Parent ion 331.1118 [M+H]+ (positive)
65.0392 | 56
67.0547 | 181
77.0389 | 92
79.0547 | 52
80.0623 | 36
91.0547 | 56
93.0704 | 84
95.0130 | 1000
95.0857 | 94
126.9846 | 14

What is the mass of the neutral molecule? 330.1038
Which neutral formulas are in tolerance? C15H12F2N6O (+1.4 ppm), C17H18N2O3S (+2.2 ppm), C15H20F2N2S2 (+2.8 ppm), C14H22ClF3OS (+4.0 ppm), C9H17ClF2N6O3 (+8.0 ppm); 74 CHNOPSFCl formulas within 10 ppm
What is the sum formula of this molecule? C17H18N2O3S
Precursor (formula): C17H19N2O3S+
In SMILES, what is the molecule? O=C(Nc1ccc(C(=O)NC(C2CC2)C2CC2)s1)c1ccco1
Instrument: Bruker timsTOF Pro 2
CE: 60 eV
Collision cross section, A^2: 180.2
